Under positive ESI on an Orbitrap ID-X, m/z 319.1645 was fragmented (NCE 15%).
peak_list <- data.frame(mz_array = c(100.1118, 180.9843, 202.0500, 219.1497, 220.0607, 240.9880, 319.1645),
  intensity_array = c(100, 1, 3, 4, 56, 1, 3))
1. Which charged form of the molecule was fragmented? [M+H]+
2. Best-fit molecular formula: C17H22N2O4
3. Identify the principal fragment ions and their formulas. 220.0607 C11H10NO4+; 219.1497 C13H19N2O+; 202.0500 C11H8NO3+; 100.1118 C6H14N+
4. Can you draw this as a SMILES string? O=C(O)CCC(=O)Nc1ccccc1C(=O)N1CCCCCC1
